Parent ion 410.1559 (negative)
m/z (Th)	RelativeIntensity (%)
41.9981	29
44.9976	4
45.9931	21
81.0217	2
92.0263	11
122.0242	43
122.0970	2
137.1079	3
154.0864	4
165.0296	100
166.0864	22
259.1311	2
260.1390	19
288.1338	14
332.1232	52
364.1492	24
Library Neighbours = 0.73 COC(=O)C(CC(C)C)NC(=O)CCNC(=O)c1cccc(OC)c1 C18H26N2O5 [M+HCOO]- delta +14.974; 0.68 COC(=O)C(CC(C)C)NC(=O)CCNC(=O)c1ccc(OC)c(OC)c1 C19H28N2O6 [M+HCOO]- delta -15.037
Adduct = [M+HCOO]-
Candidate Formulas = C15H25F2N3O3S (-2.1 ppm), C17H23N3O6 (-2.7 ppm), C23H21F2NO (-3.9 ppm); 35 CHNOPSFCl formulas within 5 ppm
Formula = C17H23N3O6
Smiles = COC(=O)C(CC(C)C)NC(=O)CCNC(=O)c1ccc([N+](=O)[O-])cc1
Instrument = Orbitrap ID-X, MSn scans merged into one pseudo-MS2
Collision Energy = NCE 15/20/40/60 merged
